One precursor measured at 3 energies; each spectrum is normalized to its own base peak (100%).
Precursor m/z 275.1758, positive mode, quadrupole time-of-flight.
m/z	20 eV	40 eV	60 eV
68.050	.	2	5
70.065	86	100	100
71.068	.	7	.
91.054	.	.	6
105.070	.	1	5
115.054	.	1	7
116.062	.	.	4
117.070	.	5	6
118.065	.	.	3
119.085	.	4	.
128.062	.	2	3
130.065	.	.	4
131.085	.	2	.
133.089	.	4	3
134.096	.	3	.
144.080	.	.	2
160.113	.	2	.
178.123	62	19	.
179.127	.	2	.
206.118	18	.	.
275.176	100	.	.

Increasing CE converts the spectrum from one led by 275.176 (C16H23N2O2+) to one led by 70.065 (C4H8N+).
Identify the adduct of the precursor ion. [M+H]+
Key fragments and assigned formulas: 206.118 C12H16NO2+; 178.123 C11H16NO+; 70.065 C4H8N+
Formula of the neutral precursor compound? C16H22N2O2
Which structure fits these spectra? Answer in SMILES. C1COC(c2ccccc2C)CN1C(=O)C1CCCN1
Library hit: 2-(2-methylphenyl)-4-(pyrrolidine-2-carbonyl)morpholine
